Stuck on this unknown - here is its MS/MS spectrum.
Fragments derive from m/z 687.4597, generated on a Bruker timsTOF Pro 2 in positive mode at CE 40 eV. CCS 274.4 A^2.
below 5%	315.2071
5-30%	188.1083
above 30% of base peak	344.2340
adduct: [2M+H]+
formula: C20H29N3O2
groups: amide; primary amine; secondary amine; benzene ring; morpholine
smiles: CC1(C)CN(C(=O)c2ccc3c(c2)C(CN)CCC3)CC2(CNC2)O1
